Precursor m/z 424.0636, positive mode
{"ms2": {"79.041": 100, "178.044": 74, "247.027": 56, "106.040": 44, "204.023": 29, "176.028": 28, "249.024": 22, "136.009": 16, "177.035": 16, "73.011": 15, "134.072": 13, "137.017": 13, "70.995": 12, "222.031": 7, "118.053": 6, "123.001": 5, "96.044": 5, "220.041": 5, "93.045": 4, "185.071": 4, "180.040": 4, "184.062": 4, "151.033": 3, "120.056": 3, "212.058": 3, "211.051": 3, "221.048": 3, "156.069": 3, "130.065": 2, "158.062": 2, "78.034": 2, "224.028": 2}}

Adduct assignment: [M+H]+. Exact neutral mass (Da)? 423.0557. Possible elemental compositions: C20H14ClN5O2S (+1.5 ppm), C22H12ClF2N3O2 (-5.4 ppm), C18H13ClF3N5S (+7.3 ppm); 264 CHNOPSFCl formulas within 10 ppm. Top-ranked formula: C20H14ClN5O2S. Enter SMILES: Cc1nc(-c2ncccn2)sc1C(=O)Nc1ccc(Oc2ccncc2)c(Cl)c1. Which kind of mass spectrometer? Bruker timsTOF Pro 2. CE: 60 eV. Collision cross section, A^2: 214.8.
